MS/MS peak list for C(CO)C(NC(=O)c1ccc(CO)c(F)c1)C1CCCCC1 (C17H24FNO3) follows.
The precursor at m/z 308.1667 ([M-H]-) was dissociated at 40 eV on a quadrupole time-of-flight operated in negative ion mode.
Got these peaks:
105.033/60 | 125.041/100 | 134.039/29 | 138.093/47 | 140.070/3 |
182.077/3
CCS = 200.4
